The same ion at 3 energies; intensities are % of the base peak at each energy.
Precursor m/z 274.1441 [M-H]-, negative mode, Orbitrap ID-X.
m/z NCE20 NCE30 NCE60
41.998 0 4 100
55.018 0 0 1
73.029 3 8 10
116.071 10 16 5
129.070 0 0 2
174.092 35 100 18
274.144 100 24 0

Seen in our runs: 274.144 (C16H20NO3-) tops the low-energy scan, 41.998 (CNO-) tops the high-energy scan.
Interpreted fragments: 174.092 C11H12NO-, 116.071 C5H10NO2-, 41.998 CNO-. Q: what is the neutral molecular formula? C16H21NO3. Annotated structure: CC(NC(=O)C1CCc2ccccc2C1)C(C)C(=O)O.
